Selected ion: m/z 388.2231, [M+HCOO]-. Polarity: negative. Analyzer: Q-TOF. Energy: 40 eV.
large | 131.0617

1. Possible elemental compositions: C15H29F4N3O (+0.6 ppm), C20H29N3O2 (-3.1 ppm), C19H34ClNO2 (-8.5 ppm), C15H29N5O4 (+8.6 ppm), C14H31F2N3O4 (-9.8 ppm); 20 CHNOPSFCl formulas within 10 ppm
2. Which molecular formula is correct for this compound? C20H29N3O2
3. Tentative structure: COC1CCCC(CC(=O)NC(C)(C)c2nc3ccccc3n2C)C1
